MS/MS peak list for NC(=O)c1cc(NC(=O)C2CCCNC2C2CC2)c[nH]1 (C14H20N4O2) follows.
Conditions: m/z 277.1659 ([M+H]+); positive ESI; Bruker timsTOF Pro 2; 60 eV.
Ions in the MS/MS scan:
1) <135.0186, 0.14> (C6H3N2O2+)
2) <109.0397, 0.92> (C5H5N2O+)
3) <108.0810, 0.10> (C7H10N+)
4) <107.0245, 0.81> (C5H3N2O+)
5) <96.0806, 0.10> (C6H10N+)
6) <91.0551, 0.09> (C7H7+)
7) <83.0608, 0.09> (C4H7N2+)
8) <82.0656, 0.20> (C5H8N+)
9) <81.0451, 1.00> (C4H5N2+)
10) <80.0498, 0.10> (C5H6N+)
11) <79.0539, 0.12> (C6H7+)
12) <77.0391, 0.09> (C6H5+)
CCS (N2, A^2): 173.4
